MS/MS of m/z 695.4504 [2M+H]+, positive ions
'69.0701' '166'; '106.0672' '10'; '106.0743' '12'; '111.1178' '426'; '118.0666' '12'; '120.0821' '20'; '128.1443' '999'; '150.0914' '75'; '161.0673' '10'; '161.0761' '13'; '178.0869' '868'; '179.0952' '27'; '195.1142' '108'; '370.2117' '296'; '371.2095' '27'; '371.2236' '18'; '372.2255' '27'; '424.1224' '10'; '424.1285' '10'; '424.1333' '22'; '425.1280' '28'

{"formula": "C19H29N3O3", "smiles": "COCC(=O)Nc1cccc(CNC(=O)NCC2CCC(C)CC2)c1", "instrument": "Bruker timsTOF Pro 2", "collision_energy": "60 eV", "ccs": "267.8"}
